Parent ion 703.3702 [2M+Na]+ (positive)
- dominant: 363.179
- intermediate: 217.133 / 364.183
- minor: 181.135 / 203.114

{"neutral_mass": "340.1899", "formula": "C19H24N4O2", "precursor_ion": "C38H48N8NaO4+", "smiles": "C1C(N2CCCC2=O)CCCN1CCc1nc(-c2ccccc2)no1", "instrument": "Bruker timsTOF Pro 2", "collision_energy": "20/40/60 eV combined", "ccs": "255.3"}
